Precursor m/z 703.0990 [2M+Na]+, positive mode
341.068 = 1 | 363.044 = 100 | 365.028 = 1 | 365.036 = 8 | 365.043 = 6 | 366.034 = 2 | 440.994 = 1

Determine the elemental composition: C14H16N2O4S2. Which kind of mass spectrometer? Bruker timsTOF Pro 2. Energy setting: stepped 20/40/60 eV. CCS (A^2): 246.9.
